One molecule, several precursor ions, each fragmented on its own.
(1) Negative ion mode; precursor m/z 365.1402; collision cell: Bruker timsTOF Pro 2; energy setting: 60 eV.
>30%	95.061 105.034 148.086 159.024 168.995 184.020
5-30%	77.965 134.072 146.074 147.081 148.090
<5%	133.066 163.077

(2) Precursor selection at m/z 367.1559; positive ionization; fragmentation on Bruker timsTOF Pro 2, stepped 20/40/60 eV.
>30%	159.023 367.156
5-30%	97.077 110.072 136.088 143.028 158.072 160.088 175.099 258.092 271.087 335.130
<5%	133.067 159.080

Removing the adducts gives 366.1475 from 365.1402 as [M-H]-; 366.1486 from 367.1559 as [M+H]+.
Determine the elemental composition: C15H22N6O3S. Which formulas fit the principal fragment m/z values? from the [M-H]- precursor, 159.024 C5H7N2O2S-, 146.074 C5H12N3S-, 134.072 C7H8N3-, 95.061 C5H7N2-, 77.965 NO2S-. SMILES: COC1CC(c2nc(C3CC3)n[nH]2)N(S(=O)(=O)c2cnn(C)c2C)C1.
